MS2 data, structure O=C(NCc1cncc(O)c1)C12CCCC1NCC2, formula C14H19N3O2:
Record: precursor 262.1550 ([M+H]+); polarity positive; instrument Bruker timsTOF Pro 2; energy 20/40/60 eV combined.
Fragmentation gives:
strong (>30%): 110.097 262.156
medium (5-30%): 138.092 82.066 125.072 81.071
weak (<5%): 108.045 245.129 93.071
Collision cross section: 167.4
